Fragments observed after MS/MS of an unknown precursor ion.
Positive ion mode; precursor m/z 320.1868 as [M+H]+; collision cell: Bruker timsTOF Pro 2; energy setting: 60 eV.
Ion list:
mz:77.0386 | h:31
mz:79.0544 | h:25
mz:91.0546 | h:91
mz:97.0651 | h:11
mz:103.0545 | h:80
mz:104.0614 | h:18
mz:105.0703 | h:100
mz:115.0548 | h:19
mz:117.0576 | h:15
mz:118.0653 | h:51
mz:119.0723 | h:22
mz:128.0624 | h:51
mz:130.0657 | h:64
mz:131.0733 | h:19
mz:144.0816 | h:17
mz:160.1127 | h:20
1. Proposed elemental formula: C18H25NO4
2. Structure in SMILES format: CC1CN(C(=O)C(O)C2CCOCC2)CC(c2ccccc2)O1
